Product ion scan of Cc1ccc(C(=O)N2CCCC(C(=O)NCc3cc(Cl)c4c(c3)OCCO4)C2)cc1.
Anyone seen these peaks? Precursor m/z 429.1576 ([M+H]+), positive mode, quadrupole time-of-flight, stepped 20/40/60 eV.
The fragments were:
over 30%: [119.050 [C8H7O+], 183.021 [C9H8ClO2+], 429.158 [C23H26ClN2O4+]]
5 to 30%: [91.055 [C7H7+], 157.006 [C7H6ClO2+], 230.118 [C14H16NO2+]]
up to 5%: [155.026 [C8H8ClO+], 165.011 [C9H6ClO+]]
